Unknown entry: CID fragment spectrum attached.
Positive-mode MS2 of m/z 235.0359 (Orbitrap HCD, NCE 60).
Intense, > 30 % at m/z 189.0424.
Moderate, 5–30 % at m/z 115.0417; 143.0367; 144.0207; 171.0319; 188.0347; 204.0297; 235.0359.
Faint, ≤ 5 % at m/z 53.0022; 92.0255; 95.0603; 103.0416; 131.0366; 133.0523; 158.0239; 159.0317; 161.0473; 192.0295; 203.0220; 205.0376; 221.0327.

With [M+H]+ as the ion type, we get M = 235.0359 - 1.0073 = 234.0286.
Neutral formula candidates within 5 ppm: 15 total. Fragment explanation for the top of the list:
C10H6N2O5 +4.1 ppm, 100%
C8H11FN2OS2 -4.5 ppm, 19%
C8H8F2N2O2S +5.0 ppm, 77%
The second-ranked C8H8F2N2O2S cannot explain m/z 143.0367, whereas C10H6N2O5 assigns it as C9H5NO+.
Since C10H6N2O5 explains more fragment intensity than any rival, it was chosen (+4.1 ppm, RDBE 9).
Observed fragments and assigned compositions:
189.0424 C10H7NO3+, loss of a nitro radical (NO2)
188.0347 C10H6NO3+, loss of HNO2
171.0319 C10H5NO2+, loss of H2NO3
143.0367 C9H5NO+, loss of CH2NO4
115.0417 C8H5N+, loss of C2H2NO5
Predicted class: Quinolines and derivatives / Quinoline carboxylic acids
Candidate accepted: O=C(O)c1c[nH]c2c([N+](=O)[O-])cccc2c1=O, C10H6N2O5.
